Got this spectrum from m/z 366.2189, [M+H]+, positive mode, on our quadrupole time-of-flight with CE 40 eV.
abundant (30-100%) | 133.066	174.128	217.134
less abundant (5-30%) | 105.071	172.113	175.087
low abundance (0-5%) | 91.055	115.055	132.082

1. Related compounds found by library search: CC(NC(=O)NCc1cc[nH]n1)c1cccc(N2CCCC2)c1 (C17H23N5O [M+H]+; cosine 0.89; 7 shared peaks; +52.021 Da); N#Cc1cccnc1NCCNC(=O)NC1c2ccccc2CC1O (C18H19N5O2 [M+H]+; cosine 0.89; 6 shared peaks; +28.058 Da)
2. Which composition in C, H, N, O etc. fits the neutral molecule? C22H27N3O2
3. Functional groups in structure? alcohol, aniline nitrogen, urea, benzene ring, pyrrolidine
4. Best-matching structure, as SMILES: CC(NC(=O)NC1c2ccccc2CC1O)c1cccc(N2CCCC2)c1
